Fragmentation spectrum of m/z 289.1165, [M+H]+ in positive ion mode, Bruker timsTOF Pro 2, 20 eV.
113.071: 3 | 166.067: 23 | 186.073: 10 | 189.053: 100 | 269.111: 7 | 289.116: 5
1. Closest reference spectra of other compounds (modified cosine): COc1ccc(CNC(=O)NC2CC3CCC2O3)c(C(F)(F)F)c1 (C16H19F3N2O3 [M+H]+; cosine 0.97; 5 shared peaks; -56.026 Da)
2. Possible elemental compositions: C6H15F3N8S (-0.1 ppm), C14H19F2O2P (+0.5 ppm), C13H15F3N2O2 (+2.3 ppm), C15H16N2O4 (-6.2 ppm), C16H14F2N2O (+6.3 ppm); 32 CHNOPSFCl formulas within 10 ppm
3. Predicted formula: C13H15F3N2O2
4. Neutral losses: FH (hydrogen fluoride) to 269.111
5. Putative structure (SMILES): COc1ccc(CNC(=O)NC2CC2)c(C(F)(F)F)c1
